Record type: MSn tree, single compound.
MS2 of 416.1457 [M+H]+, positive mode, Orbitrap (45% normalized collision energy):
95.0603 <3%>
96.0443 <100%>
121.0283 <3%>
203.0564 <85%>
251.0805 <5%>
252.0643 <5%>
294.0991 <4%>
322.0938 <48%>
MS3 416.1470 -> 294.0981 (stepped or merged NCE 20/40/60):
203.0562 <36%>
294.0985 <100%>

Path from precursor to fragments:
C21H18N7O3+ -(C6H6N2O)-> C15H12N5O2+
- Candidate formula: C21H17N7O3
- Canonical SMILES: Cc1c(C(=O)Nc2cccc(C(=O)Nc3ccncc3)c2)cnn1-c1ccc(=O)[nH]n1
